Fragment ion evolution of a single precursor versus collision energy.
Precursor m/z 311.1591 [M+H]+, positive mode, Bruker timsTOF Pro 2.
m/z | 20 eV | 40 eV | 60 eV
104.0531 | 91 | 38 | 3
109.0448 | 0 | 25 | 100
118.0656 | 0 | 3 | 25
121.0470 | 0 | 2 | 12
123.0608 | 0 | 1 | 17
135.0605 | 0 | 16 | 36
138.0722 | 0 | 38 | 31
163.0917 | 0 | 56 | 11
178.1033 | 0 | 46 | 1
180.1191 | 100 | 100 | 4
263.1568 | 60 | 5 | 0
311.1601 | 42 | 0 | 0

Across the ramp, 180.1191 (C11H15FN+) is the base peak at the low end and 109.0448 (C7H6F+) at the high end.
{"fragments": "263.1568 C15H23N2S+, 180.1191 C11H15FN+, 178.1033 C11H13FN+, 163.0917 C11H12F+, 138.0722 C8H9FN+, 135.0605 C9H8F+, 123.0608 C8H8F+, 118.0656 C8H8N+", "formula": "C16H23FN2OS", "smiles": "CSCCC(N)C(=O)N1CC(c2ccc(F)cc2)CC1C"}
